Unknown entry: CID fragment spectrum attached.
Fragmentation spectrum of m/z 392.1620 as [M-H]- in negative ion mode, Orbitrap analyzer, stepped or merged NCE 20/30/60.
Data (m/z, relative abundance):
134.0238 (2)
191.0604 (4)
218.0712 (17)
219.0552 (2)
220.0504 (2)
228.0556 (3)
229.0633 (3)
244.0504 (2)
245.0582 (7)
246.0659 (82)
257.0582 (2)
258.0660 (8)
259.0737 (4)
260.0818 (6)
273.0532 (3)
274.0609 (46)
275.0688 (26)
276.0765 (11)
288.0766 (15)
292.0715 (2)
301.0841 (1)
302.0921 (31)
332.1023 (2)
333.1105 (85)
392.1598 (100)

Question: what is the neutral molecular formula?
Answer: C22H23N3O4
Question: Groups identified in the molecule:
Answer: methoxy, aniline nitrogen, benzene ring, pyrimidine, alkyne
Question: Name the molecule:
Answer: Erlotinib
Question: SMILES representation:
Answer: C#Cc1cccc(Nc2ncnc3cc(OCCOC)c(OCCOC)cc23)c1
